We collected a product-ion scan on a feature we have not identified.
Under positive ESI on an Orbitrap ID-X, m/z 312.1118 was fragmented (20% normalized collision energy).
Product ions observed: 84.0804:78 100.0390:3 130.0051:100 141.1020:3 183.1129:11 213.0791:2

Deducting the [M+H]+ adduct from the precursor gives 312.1118 - 1.0073 = 311.1045 Da.
Elemental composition C14H18ClN3O3 (+2.7 ppm, RDBE 7), picked from 18 formulas within 5 ppm.
Fragment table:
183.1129 C9H15N2O2+, loss of C5H4ClNO
130.0051 C5H5ClNO+, loss of C9H14N2O2
84.0804 C5H10N+, loss of C9H9ClN2O3; tetrahydropyridinium (piperidine type)
Which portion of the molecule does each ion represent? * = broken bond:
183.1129 *C1CCN(C(=O)CNC(C)=O)CC1
130.0051 *Oc1ccncc1Cl
84.0804 *C1CCN(*)CC1
Final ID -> CC(=O)NCC(=O)N1CCC(Oc2ccncc2Cl)CC1 | C14H18ClN3O3
Similar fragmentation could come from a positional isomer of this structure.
